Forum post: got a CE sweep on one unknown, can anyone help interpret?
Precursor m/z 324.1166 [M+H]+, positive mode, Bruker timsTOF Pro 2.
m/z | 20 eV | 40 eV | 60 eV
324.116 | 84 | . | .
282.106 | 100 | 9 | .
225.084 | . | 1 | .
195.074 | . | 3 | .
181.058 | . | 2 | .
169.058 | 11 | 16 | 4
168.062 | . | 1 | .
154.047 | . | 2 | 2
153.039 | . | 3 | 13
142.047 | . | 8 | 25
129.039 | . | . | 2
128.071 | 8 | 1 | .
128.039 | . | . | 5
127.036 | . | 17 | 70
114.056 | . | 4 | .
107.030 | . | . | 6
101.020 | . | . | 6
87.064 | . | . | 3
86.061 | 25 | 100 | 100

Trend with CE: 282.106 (C13H14F2N3O2+) dominant early, 86.061 (C4H8NO+) dominant late.
fragments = 282.106 C13H14F2N3O2+; 169.058 C8H7F2N2+; 127.036 C7H5F2+; 86.061 C4H8NO+
formula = C15H15F2N3O3
smiles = CC(=O)N1CCOC(c2nc(Cc3cc(F)cc(F)c3)no2)C1
